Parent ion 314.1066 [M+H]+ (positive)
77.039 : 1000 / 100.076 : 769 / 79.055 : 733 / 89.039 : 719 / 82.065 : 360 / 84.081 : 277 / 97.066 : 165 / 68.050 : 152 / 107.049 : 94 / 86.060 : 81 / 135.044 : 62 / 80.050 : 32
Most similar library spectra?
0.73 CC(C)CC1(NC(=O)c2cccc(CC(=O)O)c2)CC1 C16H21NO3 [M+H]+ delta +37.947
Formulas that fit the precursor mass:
C14H19NO5S (+3.0 ppm), C15H12FN5O2 (+5.8 ppm), C14H20ClN3OS (-7.1 ppm); 43 CHNOPSFCl formulas within 10 ppm
Composition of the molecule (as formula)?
C14H19NO5S
Fragment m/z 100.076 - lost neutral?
C9H10O4S
Substructure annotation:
carboxylic acid; methoxy; sulfonamide; benzene ring; piperidine
Connectivity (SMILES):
COC1CCN(S(=O)(=O)c2ccc(CC(=O)O)cc2)CC1
MS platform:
Bruker timsTOF Pro 2
Which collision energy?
60 eV
Collision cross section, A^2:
170.0
